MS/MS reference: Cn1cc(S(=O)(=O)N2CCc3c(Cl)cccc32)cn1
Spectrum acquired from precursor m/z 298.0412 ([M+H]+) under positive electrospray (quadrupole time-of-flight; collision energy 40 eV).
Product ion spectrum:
152.027,1000 C8H7ClN+
82.054,715 C4H6N2+
153.035,540
117.058,265 C8H7N+
81.046,251 C4H5N2+
83.061,192 C4H7N2+
147.022,166 C4H7N2O2S+
125.016,50 C7H6Cl+
